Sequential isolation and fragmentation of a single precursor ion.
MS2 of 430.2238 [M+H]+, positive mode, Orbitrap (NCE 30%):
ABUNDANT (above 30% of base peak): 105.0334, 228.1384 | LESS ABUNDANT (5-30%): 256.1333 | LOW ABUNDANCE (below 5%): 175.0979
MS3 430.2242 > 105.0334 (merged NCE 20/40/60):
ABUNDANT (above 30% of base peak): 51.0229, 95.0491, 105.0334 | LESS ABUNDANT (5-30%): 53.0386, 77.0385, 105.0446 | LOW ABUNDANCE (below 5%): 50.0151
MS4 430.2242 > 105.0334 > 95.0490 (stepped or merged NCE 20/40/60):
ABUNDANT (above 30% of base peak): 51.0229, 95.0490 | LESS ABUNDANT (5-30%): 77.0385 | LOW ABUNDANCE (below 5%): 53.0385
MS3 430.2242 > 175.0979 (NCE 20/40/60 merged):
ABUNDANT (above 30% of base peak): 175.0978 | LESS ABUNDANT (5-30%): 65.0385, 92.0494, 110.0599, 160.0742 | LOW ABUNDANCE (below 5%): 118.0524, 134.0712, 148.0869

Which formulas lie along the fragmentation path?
C25H28N5O2+ -(C18H23N5O)-> C7H5O+
C25H28N5O2+ -(C16H17NO2)-> C9H11N4+
Formula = C25H27N5O2
Smiles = Cn1cnnc1-c1cccc(NC(=O)C2CC3CCCCC3N2C(=O)c2ccccc2)c1
